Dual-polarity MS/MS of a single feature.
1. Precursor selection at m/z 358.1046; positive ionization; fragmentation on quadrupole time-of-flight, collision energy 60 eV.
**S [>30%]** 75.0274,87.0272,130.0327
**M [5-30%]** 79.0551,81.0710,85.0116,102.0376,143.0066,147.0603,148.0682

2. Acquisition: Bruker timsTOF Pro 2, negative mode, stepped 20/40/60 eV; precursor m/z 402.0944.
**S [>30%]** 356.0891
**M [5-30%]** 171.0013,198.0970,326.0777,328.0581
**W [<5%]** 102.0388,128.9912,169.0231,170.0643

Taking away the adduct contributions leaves 357.0973 from 358.1046 as [M+H]+, 357.0962 from 402.0944 as [M+HCOO]-.
- Which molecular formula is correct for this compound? C17H21ClFNO2S
- Key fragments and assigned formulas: from the [M+H]+ precursor, 148.0682 C10H9F+; 143.0066 C7H5ClF+; 102.0376 C4H8NS+; 87.0272 C4H7S+; 75.0274 C3H7S+
- Proposed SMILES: CCSC1(CNC(=O)C2CCOC2c2ccc(Cl)c(F)c2)CC1
- Compound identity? rac-(2R,3R)-2-(4-chloro-3-fluorophenyl)-N-{[1-(ethylsulfanyl)cyclopropyl]methyl}oxolane-3-carboxamide
